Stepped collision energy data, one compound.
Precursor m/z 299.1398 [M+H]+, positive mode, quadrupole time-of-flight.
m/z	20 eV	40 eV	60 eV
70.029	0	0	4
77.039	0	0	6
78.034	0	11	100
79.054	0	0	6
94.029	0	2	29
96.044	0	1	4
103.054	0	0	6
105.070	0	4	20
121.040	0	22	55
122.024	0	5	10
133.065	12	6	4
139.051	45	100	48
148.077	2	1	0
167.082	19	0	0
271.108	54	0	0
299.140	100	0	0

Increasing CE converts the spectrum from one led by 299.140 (C17H19N2O3+) to one led by 78.034 (C5H4N+).
- Identify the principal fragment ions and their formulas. 271.108 C15H15N2O3+, 167.082 C8H11N2O2+, 139.051 C6H7N2O2+, 133.065 C9H9O+, 122.024 C6H4NO2+, 121.040 C6H5N2O+, 105.070 C8H9+, 94.029 C5H4NO+
- Which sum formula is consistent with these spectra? C17H18N2O3
- Structure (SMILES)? CCOc1ccc(C(=O)NC2CCOc3ccccc32)cn1
